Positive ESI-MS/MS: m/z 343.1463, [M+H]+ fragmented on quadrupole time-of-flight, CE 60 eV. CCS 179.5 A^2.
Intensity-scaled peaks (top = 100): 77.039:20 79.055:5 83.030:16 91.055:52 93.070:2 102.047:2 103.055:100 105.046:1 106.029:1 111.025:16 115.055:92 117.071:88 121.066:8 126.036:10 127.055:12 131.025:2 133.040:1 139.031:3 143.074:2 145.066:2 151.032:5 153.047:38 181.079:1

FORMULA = C19H19FN2O3
SMILES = CCOc1ccc(-c2noc(CC(O)Cc3ccccc3)n2)cc1F
